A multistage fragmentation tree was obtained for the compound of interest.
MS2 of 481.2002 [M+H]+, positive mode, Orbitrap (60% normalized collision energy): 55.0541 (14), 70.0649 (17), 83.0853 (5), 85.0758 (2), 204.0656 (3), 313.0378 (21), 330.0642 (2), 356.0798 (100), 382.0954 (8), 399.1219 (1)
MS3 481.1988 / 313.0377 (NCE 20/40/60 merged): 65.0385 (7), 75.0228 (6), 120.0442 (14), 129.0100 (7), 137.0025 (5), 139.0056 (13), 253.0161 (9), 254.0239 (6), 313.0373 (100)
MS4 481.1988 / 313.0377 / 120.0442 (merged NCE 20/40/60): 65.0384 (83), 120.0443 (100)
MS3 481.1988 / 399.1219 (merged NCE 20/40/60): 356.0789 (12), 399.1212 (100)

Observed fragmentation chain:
C26H30ClN4O3+, minus C10H20N2 gives C16H10ClN2O3+
C26H30ClN4O3+, minus C6H10 gives C20H20ClN4O3+
{"formula": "C26H29ClN4O3", "smiles": "COC(=O)c1ccc2c(=O)n(-c3ccc(Cl)cc3)c(N3CCN(C4CCCCC4)CC3)nc2c1"}
